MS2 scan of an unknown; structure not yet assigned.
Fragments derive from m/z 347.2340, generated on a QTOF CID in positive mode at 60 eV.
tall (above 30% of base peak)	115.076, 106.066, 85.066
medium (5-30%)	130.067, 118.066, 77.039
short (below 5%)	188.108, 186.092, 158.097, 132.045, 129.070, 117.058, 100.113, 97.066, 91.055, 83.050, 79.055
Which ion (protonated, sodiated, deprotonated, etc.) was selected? [M+H]+
What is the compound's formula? C20H30N2O3
Annotated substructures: amide; methoxy; tertiary amine; benzene ring; piperidine
Q: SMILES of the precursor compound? COC1(C(=O)Nc2ccc(CN3CCCC(C)C3)cc2)CCOCC1
